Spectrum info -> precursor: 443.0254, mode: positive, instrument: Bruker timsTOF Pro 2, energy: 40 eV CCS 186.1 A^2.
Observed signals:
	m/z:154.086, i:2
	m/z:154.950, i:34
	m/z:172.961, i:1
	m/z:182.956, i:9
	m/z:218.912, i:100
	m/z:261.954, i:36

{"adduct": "[M+H]+", "neutral_mass": "442.0174", "precursor_ion": "C15H19BrF3N2O3S+", "formula": "C15H18BrF3N2O3S", "rdbe": "6", "groups": "amide; sulfonamide; benzene ring; piperidine; trifluoromethyl; aryl bromide", "smiles": "CN(CC(=O)N1CCCC(C(F)(F)F)C1)S(=O)(=O)c1ccc(Br)cc1"}
